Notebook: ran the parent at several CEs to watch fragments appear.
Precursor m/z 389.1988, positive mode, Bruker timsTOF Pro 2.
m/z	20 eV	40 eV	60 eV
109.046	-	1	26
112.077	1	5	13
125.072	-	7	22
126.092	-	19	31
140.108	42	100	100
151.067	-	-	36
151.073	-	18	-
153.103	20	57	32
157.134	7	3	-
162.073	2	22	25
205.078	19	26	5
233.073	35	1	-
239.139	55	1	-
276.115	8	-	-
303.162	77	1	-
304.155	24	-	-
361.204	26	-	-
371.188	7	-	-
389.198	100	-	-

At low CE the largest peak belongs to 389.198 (C20H26FN4O3+); by high CE, 140.108 (C8H14NO+) is largest.
PRECURSOR_TYPE: [M+H]+
Determine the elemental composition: C20H25FN4O3
Deduced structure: C1(=O)N(CC)CCN(C(=O)CCc2nc(-c3ccc(F)c(C)c3)no2)C1(C)C
